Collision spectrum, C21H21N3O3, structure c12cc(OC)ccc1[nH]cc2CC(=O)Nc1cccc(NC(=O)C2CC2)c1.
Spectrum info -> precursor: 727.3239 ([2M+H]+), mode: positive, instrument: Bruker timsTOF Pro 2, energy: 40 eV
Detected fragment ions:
"m/z","I(rel) (%)","label"
"160.076","100","C10H10NO+"
"177.103","40","C10H13N2O+"
"188.069","2","C11H10NO2+"
"228.102","12",""
"256.097","13",""
"364.165","40","C21H22N3O3+"
Ion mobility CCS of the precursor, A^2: 256.7
